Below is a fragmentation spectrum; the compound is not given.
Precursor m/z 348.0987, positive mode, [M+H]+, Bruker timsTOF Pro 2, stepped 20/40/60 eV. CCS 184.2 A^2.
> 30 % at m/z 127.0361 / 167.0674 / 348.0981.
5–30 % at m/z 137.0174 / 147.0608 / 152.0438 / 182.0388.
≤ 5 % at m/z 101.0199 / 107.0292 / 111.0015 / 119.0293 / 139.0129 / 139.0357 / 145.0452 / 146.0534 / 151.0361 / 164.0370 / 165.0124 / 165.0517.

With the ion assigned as [M+H]+, the free molecule has mass 348.0987 - 1.0073 = 347.0914.
88 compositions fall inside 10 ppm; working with C17H15F2N3OS (+3.0 ppm; RDBE 11).
Subformula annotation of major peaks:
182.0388 C7H8N3OS+, loss of C10H8F2
167.0674 C10H9F2+, loss of C7H7N3OS
165.0517 C10H7F2+, loss of C7H9N3OS
165.0124 C7H5N2OS+, loss of C10H11F2N
152.0438 C9H6F2+, loss of C8H10N3OS
147.0608 C10H8F+, loss of C7H8FN3OS
127.0361 C7H5F2+, loss of C10H11N3OS
Candidate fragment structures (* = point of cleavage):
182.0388 *NC(=O)Cc1cn2ccsc2n1
167.0674 *C(c1cc(F)ccc1F)C1CC1
165.0517 *C(c1cc(F)ccc1F)C1CC1
165.0124 *C(=O)Cc1cn2ccsc2n1
We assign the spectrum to N-[cyclopropyl(2,5-difluorophenyl)methyl]-2-{imidazo[2,1-b][1,3]thiazol-6-yl}acetamide, formula C17H15F2N3OS, SMILES O=C(Cc1cn2ccsc2n1)NC(c1cc(F)ccc1F)C1CC1.
